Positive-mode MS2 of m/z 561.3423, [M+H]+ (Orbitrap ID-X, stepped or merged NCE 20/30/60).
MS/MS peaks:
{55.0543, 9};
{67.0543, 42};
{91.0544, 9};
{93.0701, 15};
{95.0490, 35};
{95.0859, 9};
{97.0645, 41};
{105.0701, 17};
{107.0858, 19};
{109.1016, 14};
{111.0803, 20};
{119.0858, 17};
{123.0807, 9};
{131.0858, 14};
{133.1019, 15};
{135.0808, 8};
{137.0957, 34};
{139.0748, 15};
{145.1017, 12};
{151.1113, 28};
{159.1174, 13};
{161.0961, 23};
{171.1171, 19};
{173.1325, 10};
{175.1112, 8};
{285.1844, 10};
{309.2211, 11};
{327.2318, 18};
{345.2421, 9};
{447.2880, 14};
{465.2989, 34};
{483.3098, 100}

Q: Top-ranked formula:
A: C32H48O8
Q: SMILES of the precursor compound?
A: CC1(C)C2=CCC3C(C)(C(=O)CC4(C)C(C(C)(O)C(=O)C=CC(C)(C)OC(C)=O)C(O)CC34C)C2CC(O)C1O
Q: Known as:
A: CUCURBITACIN Q1
Q: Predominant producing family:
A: Elaeocarpaceae
